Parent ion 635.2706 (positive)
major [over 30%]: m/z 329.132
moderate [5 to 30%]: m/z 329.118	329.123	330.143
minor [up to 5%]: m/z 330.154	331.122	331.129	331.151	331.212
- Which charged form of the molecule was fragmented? [2M+Na]+
- State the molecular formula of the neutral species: C16H22N2O2S
- Precursor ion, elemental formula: C32H44N4NaO4S2+
- Unsaturation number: 7
- MS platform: Bruker timsTOF Pro 2
- Energy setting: 60 eV
- Collision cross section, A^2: 248.3
